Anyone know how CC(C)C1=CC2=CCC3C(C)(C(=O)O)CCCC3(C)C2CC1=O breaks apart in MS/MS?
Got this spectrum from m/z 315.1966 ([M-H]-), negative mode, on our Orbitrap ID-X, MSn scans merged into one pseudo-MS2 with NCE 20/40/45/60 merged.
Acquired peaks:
mz_values = [315.1946, 161.0971]
intensity_values = [1000, 150]
assignment = ["", "C11H13O-"]
